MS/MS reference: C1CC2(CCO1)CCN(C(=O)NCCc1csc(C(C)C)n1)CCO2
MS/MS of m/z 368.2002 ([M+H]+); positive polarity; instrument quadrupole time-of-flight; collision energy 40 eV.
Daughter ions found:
strong (>30%): 197.0750 [C9H13N2OS+] 154.0693 [C8H12NS+]
medium (5-30%): 199.0714
weak (<5%): 74.0604 [C3H8NO+] 100.0399 [C4H6NO2+] 139.0458 [C7H9NS+]
CCS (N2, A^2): 192.1
